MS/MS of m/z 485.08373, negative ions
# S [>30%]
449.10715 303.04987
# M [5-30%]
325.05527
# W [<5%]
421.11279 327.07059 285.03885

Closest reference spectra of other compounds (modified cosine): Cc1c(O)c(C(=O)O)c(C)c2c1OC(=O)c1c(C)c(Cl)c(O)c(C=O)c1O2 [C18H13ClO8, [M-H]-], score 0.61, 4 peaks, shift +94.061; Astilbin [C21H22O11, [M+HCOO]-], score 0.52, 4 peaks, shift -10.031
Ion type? [M+Cl]-
Possible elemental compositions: C23H16F2N4O4 (+0.8 ppm), C16H24FN4O6PS (+1.1 ppm), C21H21F3N4S2 (-3.7 ppm), C21H22O11 (-4.2 ppm), C18H24F6O2S2 (+4.7 ppm); 167 CHNOPSFCl formulas within 5 ppm
Elemental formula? C21H22O11
Precursor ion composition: C21H22ClO11-
Which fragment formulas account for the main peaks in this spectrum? 449.10715 C21H21O11-; 327.07059 C14H15O9-
Superclass/class: Phenylpropanoids and polyketides > Flavonoids > Flavonoid glycosides
From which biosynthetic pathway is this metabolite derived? Shikimates and Phenylpropanoids; Flavonoids; Dihydroflavonols
Which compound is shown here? Taxifolin 7-O-rhamnoside
Structural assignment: CC1OC(Oc2cc(O)c3c(c2)OC(c2ccc(O)c(O)c2)C(O)C3=O)C(O)C(O)C1O
Natural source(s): Hypericum japonicum
MS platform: Orbitrap ID-X
CE: 20% (normalized)
